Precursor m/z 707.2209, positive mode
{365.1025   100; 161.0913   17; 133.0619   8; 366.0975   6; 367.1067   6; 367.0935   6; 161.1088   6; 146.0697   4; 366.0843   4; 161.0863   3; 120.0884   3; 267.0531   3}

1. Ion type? [2M+Na]+
2. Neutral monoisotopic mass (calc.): 342.1150
3. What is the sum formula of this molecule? C17H18N4O2S
4. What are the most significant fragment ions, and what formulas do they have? 146.0697 C6H9N3Na+
5. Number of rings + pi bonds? 11
6. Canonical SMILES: CCCn1c(C)nnc1CN1c2cccc3cccc(c23)S1(=O)=O
7. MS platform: Bruker timsTOF Pro 2
8. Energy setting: 60 eV
9. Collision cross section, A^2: 255.7
